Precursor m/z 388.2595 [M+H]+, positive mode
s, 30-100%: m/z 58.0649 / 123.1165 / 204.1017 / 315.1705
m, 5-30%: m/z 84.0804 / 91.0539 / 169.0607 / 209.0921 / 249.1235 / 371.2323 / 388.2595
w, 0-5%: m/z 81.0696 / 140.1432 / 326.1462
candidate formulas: C22H33N3O3 (+0.1 ppm), C19H37ClF3NO (+1.7 ppm), C15H33N9OS (-1.7 ppm), C18H37F3NO2P (+2.1 ppm), C17H34ClN7O (+2.3 ppm); 18 CHNOPSFCl formulas within 5 ppm
formula: C22H33N3O3
fragments: 315.1705 C18H23N2O3+; 204.1017 C12H14NO2+; 123.1165 C9H15+
groups: amide, lactam, secondary amine, benzene ring, piperidine, morpholine
smiles: CC1OCC(=O)N(Cc2ccccc2)C1C(=O)NC1CC(C)(C)NC(C)(C)C1
instrument: Orbitrap ID-X
collision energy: NCE 30
